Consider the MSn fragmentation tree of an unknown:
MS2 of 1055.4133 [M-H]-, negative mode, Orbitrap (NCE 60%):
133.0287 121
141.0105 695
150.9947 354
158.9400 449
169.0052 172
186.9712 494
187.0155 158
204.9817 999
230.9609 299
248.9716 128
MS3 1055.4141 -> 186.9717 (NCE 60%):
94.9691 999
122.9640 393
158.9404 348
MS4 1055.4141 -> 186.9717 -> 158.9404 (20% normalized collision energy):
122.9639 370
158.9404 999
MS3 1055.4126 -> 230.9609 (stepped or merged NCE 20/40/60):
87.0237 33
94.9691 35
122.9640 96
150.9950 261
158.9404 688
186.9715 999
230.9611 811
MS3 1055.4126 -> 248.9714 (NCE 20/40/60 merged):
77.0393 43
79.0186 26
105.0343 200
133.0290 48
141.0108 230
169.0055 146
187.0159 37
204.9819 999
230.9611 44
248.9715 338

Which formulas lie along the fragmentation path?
C52H73Cl2O18- -(C44H68O17)-> C8H5Cl2O- -(C2H4)-> C6HCl2O-
C52H73Cl2O18- -(C43H68O15)-> C9H5Cl2O3-
C52H73Cl2O18- -(C43H66O14)-> C9H7Cl2O4-
Formula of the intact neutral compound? C52H74Cl2O18. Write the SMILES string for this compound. CCc1c(Cl)c(O)c(Cl)c(O)c1C(=O)OC1C(C)OC(OCC2=CC=CCC(O)C(C)=CC(CC)C(OC3OC(C)(C)C(OC(=O)C(C)C)C(O)C3O)C(C)=CC(C)=CCC(C(C)O)OC2=O)C(OC)C1O. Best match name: Fidaxomicin. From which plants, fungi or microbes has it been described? Dactylosporangium aurantiacum, Actinoplanes deccanensis.
